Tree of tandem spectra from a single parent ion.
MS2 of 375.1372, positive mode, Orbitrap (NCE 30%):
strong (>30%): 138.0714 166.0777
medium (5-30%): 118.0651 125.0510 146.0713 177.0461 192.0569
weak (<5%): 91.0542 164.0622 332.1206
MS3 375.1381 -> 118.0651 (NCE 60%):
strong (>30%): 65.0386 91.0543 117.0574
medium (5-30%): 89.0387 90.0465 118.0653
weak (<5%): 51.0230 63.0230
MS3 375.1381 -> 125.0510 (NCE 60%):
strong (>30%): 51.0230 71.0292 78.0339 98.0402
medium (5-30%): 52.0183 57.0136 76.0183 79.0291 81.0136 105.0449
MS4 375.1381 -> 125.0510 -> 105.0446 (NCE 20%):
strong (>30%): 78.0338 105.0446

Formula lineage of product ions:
C17H17F2N6O2+ -(C9H9F2N5O2)-> C8H8N+
C17H17F2N6O2+ -(C11H11FN4O2)-> C6H6FN2+ -(FH)-> C6H5N2+
{"adduct": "[M+H]+", "formula": "C17H16F2N6O2", "smiles": "Fc1ccc(NC(=O)NCC(O)c2ccc(F)cc2)cc1-n1nnnc1C"}
